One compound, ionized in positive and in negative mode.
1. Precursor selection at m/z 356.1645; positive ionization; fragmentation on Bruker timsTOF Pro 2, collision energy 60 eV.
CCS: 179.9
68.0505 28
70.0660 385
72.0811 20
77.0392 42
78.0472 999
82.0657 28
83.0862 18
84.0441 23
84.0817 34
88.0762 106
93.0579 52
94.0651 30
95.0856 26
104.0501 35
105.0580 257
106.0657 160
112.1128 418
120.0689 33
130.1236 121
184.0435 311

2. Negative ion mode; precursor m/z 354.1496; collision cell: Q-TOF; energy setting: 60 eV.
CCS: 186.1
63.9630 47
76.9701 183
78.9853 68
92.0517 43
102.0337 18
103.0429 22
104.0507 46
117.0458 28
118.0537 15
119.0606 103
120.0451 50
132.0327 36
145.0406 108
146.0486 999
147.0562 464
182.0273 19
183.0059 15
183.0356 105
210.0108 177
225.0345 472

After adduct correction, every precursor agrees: 355.1572 from 356.1645 as [M+H]+; 355.1569 from 354.1496 as [M-H]-.
Q: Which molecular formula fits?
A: C16H25N3O4S
Q: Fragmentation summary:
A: from the [M-H]- precursor, 225.0345 C9H9N2O3S-, 147.0562 C8H7N2O-, 146.0486 C8H6N2O-, 145.0406 C8H5N2O-, 76.9701 CHO2S-
Q: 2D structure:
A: CCC1CN(C(=O)NCc2cccc(NS(C)(=O)=O)c2)CC(C)O1
